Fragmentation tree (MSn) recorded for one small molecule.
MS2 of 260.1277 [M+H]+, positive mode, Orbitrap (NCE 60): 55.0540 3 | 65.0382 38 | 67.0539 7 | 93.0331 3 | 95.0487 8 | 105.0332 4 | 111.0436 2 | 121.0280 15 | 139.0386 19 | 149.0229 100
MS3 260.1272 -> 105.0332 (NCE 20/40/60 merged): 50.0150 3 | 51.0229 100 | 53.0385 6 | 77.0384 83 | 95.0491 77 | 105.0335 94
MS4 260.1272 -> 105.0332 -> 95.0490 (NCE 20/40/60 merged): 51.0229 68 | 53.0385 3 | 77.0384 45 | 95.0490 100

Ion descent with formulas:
C15H18NO3+ -(C8H13NO2)-> C7H5O+
What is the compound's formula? C15H17NO3
Inferred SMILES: CC1(C)C2CN(C(=O)c3ccc(C(=O)O)cc3)CC21
